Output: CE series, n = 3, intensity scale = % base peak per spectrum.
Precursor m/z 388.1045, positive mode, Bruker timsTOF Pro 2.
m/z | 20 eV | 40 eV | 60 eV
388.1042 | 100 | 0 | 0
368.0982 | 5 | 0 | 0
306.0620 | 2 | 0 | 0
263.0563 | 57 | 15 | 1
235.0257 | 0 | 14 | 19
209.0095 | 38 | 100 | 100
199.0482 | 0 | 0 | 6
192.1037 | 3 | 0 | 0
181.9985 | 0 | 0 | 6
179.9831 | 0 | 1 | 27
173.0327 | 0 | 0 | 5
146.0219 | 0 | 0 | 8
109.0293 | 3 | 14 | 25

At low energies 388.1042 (C17H18ClF3N3O2+) dominates the spectrum; 209.0095 (C7H5ClF3N2+) does so at high energies.
Question: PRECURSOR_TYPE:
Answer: [M+H]+
Question: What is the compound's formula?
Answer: C17H17ClF3N3O2
Question: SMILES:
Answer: FC(F)(F)c1cnc(N2CCC(NC(=O)c3ccc(C)o3)CC2)c(Cl)c1
